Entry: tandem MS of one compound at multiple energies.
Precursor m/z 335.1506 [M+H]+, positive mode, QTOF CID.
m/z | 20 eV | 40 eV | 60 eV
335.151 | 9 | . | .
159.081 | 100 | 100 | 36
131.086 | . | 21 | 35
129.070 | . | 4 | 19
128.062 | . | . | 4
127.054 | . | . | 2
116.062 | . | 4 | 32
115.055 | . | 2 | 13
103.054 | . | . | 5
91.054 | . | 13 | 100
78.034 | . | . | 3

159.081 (C11H11O+) is most intense at low collision energy but is overtaken by 91.054 (C7H7+) at high collision energy.
Formula: C19H18N4O2
Name: N-{[3-(pyridin-2-yl)-1,2,4-oxadiazol-5-yl]methyl}-5,6,7,8-tetrahydronaphthalene-2-carboxamide
Smiles: O=C(NCc1nc(-c2ccccn2)no1)c1ccc2c(c1)CCCC2
